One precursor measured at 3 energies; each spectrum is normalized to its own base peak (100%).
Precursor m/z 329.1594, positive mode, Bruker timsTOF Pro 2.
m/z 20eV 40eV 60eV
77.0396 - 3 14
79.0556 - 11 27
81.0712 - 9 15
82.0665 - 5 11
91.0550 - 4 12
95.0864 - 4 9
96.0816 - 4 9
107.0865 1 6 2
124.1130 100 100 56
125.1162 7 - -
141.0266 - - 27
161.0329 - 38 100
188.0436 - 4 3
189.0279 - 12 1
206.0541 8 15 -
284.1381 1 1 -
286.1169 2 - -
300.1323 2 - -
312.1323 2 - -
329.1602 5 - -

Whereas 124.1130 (C8H14N+) is the most intense fragment under gentle conditions, 161.0329 (C6H4F3N2+) prevails under harsh ones.
1. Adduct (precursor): [M+H]+
2. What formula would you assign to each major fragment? 206.0541 C7H7F3N3O+, 189.0279 C7H4F3N2O+, 161.0329 C6H4F3N2+, 124.1130 C8H14N+, 82.0665 C5H8N+, 81.0712 C6H9+
3. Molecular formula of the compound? C15H19F3N4O
4. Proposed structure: Cc1cc(C(F)(F)F)nc(C(=O)NC2CCC3(CC2)CC3N)n1
